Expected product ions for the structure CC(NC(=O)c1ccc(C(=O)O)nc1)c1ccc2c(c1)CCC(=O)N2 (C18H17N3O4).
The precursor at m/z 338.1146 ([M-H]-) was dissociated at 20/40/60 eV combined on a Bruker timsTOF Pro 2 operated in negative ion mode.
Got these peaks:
intense (30-100%): 294.1258 [C17H16N3O2-]
moderate (5-30%): 146.0612 [C9H8NO-] 172.0774 [C11H10NO-] 338.1156 [C18H16N3O4-]
faint (0-5%): 78.0358 [C5H4N-]
Collision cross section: 187.2
